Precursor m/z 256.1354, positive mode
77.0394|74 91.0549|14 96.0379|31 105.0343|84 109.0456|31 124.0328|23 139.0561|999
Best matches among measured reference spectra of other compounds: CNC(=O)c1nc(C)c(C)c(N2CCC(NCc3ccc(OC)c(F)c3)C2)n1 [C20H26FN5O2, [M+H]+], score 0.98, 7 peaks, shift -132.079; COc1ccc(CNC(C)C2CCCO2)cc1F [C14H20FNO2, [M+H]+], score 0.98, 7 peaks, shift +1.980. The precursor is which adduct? [M+H]+. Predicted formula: C13H18FNO3. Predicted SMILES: CCN(Cc1ccc(OC)c(F)c1)C(=O)COC. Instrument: Bruker timsTOF Pro 2. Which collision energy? 40 eV.
